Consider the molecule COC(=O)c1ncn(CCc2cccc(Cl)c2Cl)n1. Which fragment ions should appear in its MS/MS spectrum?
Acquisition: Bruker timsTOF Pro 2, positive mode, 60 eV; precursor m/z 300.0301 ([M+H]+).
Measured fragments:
75.023(18) = C6H3+
96.019(6) = C3H2N3O+
101.039(75) = C8H5+
102.047(100) = C8H6+
137.016(29) = C8H6Cl+
138.023(15) = C8H7Cl+
172.992(5) = C8H7Cl2+
CCS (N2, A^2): 161.4
